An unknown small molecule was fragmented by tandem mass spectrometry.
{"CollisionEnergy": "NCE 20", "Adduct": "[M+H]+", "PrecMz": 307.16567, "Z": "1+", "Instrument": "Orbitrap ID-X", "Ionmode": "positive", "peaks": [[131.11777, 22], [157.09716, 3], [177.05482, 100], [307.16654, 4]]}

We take [M+H]+, so the intact neutral weighs 307.16567 - 1.0073 = 306.1584 Da.
For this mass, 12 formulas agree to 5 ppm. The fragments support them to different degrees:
C9H22N8O2S -0.8 ppm, 100%
C16H22N2O4 +1.4 ppm, 100%
C11H23ClN6O2 +4.2 ppm, 100%
Equal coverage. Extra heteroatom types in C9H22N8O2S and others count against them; C16H22N2O4 stands (+1.4 ppm, RDBE 7).
Explaining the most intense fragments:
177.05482 C10H9O3+, loss of C6H14N2O; feruloyl acylium
131.11777 C6H15N2O+, loss of a feruloyl unit (C10H8O3)
Each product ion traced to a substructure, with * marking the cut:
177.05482 *C(=O)C=Cc1ccc(O)c(OC)c1
131.11777 *NCCCCNC(C)=O
Output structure COc1cc(C=CC(=O)NCCCCNC(C)=O)ccc1O, formula C16H22N2O4.
